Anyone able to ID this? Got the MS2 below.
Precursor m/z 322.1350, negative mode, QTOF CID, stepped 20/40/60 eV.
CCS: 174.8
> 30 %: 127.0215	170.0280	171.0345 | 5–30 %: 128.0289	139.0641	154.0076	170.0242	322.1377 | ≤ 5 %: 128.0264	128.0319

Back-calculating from [M-H]-, 322.1350 + 1.0073 yields a neutral mass of 323.1423 Da.
10 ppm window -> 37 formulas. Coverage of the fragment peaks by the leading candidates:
C14H21N5O2S +2.1 ppm, 100%
C9H22ClN9S +4.8 ppm, 100%
C16H19F2N3O2 -7.0 ppm, 100%
C14H18FN5O3 +9.0 ppm, 98%
C9H19F2N9S -9.1 ppm, 99%
Fragment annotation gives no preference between C14H21N5O2S and C9H22ClN9S; C14H21N5O2S is the formula (+2.1 ppm, RDBE 7).
Assigned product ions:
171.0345 C5H7N4OS-, loss of C9H13NO
154.0076 C5H4N3OS-, loss of C9H16N2O
139.0641 C5H7N4O-, loss of C9H13NOS
128.0289 C4H6N3S-, loss of C10H14N2O2
Everything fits 2-(3-{[1-(5-tert-butyl-1,3-oxazol-2-yl)ethyl]sulfanyl}-5-methyl-4H-1,2,4-triazol-4-yl)acetamide, C14H21N5O2S, SMILES Cc1nnc(SC(C)c2ncc(C(C)(C)C)o2)n1CC(N)=O.
